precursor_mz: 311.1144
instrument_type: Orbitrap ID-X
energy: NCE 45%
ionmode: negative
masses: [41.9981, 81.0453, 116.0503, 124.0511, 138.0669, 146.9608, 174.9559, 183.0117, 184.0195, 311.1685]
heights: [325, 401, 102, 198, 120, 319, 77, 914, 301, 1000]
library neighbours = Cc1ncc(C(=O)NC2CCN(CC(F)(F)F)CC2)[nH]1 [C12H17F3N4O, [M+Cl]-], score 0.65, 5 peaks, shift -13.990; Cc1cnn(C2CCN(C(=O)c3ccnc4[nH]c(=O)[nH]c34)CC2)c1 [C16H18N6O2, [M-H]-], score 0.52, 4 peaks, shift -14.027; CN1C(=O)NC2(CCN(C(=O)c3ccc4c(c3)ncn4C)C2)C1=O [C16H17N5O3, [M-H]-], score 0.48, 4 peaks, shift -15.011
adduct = [M-H]-
neutral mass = 312.1222
formula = C16H16N4O3
groups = carboxylic acid; amide; benzene ring; indole; pyrazole
smiles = Cc1cc(C(=O)NC(Cc2c[nH]c3ccccc23)C(=O)O)n[nH]1
